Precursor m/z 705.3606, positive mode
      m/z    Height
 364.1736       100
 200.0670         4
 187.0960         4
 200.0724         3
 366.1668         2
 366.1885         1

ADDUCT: [2M+Na]+
NEUTRAL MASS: 341.1852
FORMULA: C18H23N5O2
PRECURSOR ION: C36H46N10NaO4+
FRAGMENTS: 200.0724 C12H10NO2+
SMILES: COCc1ccccc1CNC(=O)N1CCN(c2ncccn2)CC1
INSTRUMENT: Bruker timsTOF Pro 2
COLLISION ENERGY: 60 eV
CCS: 256.7
